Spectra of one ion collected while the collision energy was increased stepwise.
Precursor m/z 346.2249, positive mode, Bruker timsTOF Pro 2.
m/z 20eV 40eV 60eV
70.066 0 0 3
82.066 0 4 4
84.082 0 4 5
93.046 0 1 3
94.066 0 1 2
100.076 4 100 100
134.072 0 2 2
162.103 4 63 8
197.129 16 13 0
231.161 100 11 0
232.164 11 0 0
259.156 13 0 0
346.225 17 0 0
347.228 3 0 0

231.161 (C13H19N4+) rules the low-energy spectrum, and 100.076 (C5H10NO+) rules the high-energy one.
1. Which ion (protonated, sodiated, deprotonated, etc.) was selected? [M+H]+
2. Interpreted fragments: 259.156 C14H19N4O+; 231.161 C13H19N4+; 197.129 C10H17N2O2+; 162.103 C9H12N3+; 100.076 C5H10NO+
3. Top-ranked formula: C18H27N5O2
4. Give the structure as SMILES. O=C(C1CCCN1Cc1nnc(C2CC2)n1C1CC1)N1CCOCC1
5. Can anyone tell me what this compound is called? 4-{1-[(4,5-dicyclopropyl-4H-1,2,4-triazol-3-yl)methyl]pyrrolidine-2-carbonyl}morpholine
